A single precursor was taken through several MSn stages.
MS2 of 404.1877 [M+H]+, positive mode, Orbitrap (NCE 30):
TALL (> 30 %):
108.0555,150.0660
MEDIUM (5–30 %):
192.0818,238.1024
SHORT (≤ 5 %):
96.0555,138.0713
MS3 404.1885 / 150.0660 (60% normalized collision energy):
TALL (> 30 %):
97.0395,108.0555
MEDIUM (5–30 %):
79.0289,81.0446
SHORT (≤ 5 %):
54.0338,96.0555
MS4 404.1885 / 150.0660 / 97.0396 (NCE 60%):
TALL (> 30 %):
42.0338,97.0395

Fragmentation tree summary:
C23H23FN5O+, minus C16H15FN2 gives C7H8N3O+, minus C3H3N gives C4H5N2O+
Give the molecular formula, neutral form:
C23H22FN5O
Translate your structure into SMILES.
O=C(CCNc1ncccn1)NCC(c1ccc(F)cc1)c1c[nH]c2ccccc12
Compound:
N-(2-(4-fluorophenyl)-2-(1H-indol-3-yl)ethyl)-3-(2-pyrimidinylamino)propanamide
